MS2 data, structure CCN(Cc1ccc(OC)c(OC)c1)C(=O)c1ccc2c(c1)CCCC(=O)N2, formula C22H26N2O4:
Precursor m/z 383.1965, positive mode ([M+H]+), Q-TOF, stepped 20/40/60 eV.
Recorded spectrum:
strong (>30%): 151.0764 [C9H11O2+]
medium (5-30%): 188.0710 [C11H10NO2+] 107.0499 [C7H7O+]
weak (<5%): 136.0521 [C8H8O2+] 135.0454 [C8H7O2+] 108.0574 [C7H8O+] 91.0549 [C7H7+]
CCS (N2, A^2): 197.8
